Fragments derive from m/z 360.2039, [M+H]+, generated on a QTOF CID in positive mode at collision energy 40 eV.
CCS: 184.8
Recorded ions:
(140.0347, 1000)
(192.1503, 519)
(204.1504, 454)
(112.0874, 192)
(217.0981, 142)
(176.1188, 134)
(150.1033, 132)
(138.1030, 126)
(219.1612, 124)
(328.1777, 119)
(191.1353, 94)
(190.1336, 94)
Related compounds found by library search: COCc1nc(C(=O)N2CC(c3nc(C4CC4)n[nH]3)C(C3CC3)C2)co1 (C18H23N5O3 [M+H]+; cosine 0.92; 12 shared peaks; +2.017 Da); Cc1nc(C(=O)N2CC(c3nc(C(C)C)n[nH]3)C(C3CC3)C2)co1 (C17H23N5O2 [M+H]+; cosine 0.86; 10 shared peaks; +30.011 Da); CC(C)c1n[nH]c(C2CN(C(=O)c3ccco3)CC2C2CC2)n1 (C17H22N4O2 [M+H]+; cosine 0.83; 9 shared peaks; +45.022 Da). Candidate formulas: C18H25N5O3 (+2.5 ppm), C14H29F3N3O2P (+4.7 ppm), C13H26ClN9O (+4.8 ppm), C13H31F2N5S2 (-6.3 ppm), C18H28ClF2N3 (+7.4 ppm); 39 CHNOPSFCl formulas within 10 ppm. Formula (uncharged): C18H25N5O3. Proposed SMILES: O(C)Cc1nc(C(=O)N2CC(c3nc(C(C)C)n[nH]3)C(C3CC3)C2)co1.
